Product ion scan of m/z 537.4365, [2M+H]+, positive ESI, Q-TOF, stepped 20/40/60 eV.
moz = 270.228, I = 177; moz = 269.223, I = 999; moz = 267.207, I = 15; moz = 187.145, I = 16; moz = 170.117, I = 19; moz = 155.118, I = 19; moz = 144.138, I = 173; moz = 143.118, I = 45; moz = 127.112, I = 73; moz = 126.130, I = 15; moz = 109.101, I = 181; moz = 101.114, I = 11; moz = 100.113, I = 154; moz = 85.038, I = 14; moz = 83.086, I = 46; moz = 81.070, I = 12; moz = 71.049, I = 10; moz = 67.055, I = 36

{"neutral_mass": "268.2151", "formula": "C15H28N2O2", "fragments": "269.223 C15H29N2O2+; 144.138 C8H18NO+; 143.118 C7H15N2O+; 127.112 C8H15O+; 109.101 C8H13+; 100.113 C6H14N+; 83.086 C6H11+; 67.055 C5H7+", "name": "3-[(1-ethylcyclopropyl)methyl]-1-{[(2R,3R)-2-(propan-2-yl)oxolan-3-yl]methyl}urea", "smiles": "CCC1(CNC(=O)NCC2CCOC2C(C)C)CC1"}
